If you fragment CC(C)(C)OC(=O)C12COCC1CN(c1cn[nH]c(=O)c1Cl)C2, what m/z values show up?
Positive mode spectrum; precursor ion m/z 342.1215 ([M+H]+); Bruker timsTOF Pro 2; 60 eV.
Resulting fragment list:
S, > 30 %: [158.012 [C5H5ClN3O+],174.067 [C9H8N3O+]]
M, 5–30 %: [80.050 [C5H6N+],82.066 [C5H8N+],83.050 [C5H7O+],95.025 [C4H3N2O+],104.050,118.065,122.035 [C5H4N3O+],124.051 [C5H6N3O+],129.994 [C4H3ClN2O+],131.001 [C4H4ClN2O+],131.061,146.012 [C4H5ClN3O+],148.050 [C7H6N3O+],176.082 [C9H10N3O+],202.062 [C10H8N3O2+],210.043 [C9H9ClN3O+],220.072 [C10H10N3O3+],286.059 [C11H13ClN3O4+]]
CCS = 180.7
